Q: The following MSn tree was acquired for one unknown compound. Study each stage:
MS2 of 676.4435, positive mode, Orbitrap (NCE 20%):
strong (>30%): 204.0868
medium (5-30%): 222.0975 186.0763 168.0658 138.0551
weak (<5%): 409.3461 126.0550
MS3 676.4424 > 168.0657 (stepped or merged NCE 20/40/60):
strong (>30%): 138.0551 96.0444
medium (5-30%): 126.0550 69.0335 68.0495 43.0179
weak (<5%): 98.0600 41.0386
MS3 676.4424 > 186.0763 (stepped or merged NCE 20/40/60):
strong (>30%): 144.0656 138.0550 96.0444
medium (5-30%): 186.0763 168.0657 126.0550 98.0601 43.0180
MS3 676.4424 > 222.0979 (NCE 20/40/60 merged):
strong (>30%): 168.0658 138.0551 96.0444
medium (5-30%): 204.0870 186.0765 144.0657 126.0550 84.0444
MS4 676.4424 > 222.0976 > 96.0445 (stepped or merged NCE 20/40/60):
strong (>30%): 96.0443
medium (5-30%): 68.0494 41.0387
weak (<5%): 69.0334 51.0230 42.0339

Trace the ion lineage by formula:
C38H62NO9+ -(C30H52O6)-> C8H10NO3+
C38H62NO9+ -(C30H50O5)-> C8H12NO4+
C38H62NO9+ -(C30H46O3)-> C8H16NO6+ -(C3H10O5)-> C5H6NO+
adduct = [M+H]+
formula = C38H61NO9
np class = Terpenoids; Triterpenoids
smiles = CC(=O)NC1C(OC2CCC3(C)C(CCC4(C)C3CC=C3C5CC(C)(C)CCC5(C(=O)O)C(O)CC34C)C2(C)C)OC(CO)C(O)C1O
main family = Fabaceae
